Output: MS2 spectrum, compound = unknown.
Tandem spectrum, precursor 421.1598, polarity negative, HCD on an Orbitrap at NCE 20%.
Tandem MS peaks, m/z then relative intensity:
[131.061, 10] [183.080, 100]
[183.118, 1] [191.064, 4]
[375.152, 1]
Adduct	[M+HCOO]-
Formula	C23H24N2OS
Smiles	Cc1ccccc1NC(S)=NCCOc1ccccc1Cc1ccccc1
